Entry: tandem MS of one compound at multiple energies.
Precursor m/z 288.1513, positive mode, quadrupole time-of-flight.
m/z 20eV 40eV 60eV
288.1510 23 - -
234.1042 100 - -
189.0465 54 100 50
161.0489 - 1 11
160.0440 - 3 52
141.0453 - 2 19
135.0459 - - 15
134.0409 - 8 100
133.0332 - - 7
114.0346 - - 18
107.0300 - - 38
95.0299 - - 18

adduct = [M+H]+
fragments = 234.1042 C12H13FN3O+; 189.0465 C10H6FN2O+; 160.0440 C9H5FN2+; 141.0453 C9H5N2+; 95.0299 C6H4F+
formula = C16H18FN3O
smiles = CCN(C(=O)c1ccn(-c2cccc(F)c2)n1)C1CCC1
